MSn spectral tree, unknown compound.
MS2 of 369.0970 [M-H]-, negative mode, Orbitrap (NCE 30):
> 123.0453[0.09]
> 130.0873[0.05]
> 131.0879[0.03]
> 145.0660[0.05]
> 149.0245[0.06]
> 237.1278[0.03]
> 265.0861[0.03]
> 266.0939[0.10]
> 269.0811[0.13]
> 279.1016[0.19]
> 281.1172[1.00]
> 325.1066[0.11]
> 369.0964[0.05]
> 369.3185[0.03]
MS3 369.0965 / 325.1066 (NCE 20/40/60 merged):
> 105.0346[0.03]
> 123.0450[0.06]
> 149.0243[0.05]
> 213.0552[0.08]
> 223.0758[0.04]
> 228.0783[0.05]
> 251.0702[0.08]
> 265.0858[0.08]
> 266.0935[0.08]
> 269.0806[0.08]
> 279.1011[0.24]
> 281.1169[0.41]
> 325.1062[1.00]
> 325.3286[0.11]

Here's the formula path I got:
C20H17O7-, minus CO2 gives C19H17O5-
Q: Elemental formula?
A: C20H18O7
Q: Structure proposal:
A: O1c2cc(O)cc(C)c2C(=O)Oc2c(C)c(O)c(C(=O)O)c(C(C)=CC)c21
